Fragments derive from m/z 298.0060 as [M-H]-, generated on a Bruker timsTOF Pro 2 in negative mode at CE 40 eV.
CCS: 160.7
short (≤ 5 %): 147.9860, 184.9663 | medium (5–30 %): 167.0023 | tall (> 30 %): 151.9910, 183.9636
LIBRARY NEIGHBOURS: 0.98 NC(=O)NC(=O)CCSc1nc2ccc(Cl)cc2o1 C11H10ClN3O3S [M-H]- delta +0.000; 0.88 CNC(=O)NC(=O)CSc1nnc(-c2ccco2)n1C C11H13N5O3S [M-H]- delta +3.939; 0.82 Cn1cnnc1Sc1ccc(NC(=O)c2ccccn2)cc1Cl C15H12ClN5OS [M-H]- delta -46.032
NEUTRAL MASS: 299.0131
FORMULA: C11H10ClN3O3S
PRECURSOR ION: C11H9ClN3O3S-
FRAGMENTS: 183.9636 C7H3ClNOS-; 151.9910 C7H3ClNO-
SMILES: NC(=O)NC(=O)CCSc1nc2cc(Cl)ccc2o1
NAME: {3-[(5-chloro-1,3-benzoxazol-2-yl)sulfanyl]propanoyl}urea
